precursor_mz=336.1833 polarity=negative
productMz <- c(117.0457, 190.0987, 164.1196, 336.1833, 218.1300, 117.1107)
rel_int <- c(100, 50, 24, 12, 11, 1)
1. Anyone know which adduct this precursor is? [M-H]-
2. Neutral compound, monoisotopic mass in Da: 337.1903
3. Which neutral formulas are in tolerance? C19H23N5O (+0.9 ppm), C11H27N7O3S (+2.9 ppm), C16H29F2NO2S (+5.5 ppm), C13H25F2N5O3 (-5.8 ppm); 24 CHNOPSFCl formulas within 10 ppm
4. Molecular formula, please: C19H23N5O
5. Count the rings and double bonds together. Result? 11
6. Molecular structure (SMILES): CC(C(=O)Nc1cc(C2CCCCC2)[nH]n1)n1cnc2ccccc21
7. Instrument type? Bruker timsTOF Pro 2
8. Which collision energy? 40 eV
9. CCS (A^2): 194.4
